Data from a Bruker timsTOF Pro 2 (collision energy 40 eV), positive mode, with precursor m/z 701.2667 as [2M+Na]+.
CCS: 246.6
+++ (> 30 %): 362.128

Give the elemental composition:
C19H18FN3O2
